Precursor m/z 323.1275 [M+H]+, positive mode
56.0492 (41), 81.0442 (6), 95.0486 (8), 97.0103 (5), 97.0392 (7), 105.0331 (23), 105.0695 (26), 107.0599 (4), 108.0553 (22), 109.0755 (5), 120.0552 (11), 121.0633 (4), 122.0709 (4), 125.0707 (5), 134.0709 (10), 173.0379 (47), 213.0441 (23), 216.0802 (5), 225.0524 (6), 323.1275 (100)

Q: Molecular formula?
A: C13H18N6O2S
Q: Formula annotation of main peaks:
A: 213.0441 C7H9N4O2S+; 173.0379 C6H9N2O2S+; 134.0709 C7H8N3+; 120.0552 C6H6N3+; 109.0755 C6H9N2+; 108.0553 C5H6N3+; 81.0442 C4H5N2+; 56.0492 C3H6N+
Q: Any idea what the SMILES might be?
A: Cc1nn(C)c(C)c1S(=O)(=O)NC1CN(c2cnccn2)C1
Q: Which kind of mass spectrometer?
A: Orbitrap ID-X
Q: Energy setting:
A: stepped or merged NCE 20/30/45/60
